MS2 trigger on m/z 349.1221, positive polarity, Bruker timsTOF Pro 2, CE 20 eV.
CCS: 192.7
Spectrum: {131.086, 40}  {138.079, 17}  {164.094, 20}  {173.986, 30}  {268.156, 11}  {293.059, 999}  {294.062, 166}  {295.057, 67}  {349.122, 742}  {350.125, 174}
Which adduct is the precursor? [M+H]+. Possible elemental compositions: C13H23ClF2O6 (-0.9 ppm), C17H20N2O4S (+1.3 ppm), C16H25ClO4S (-4.0 ppm), C18H21O5P (+6.2 ppm), C13H26ClFO5S (-7.3 ppm); 93 CHNOPSFCl formulas within 10 ppm. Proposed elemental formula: C17H20N2O4S. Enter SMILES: O=S(N)(=O)c1cc(C(=O)N2CCc3cc(C(C)(C)C)ccc32)co1.
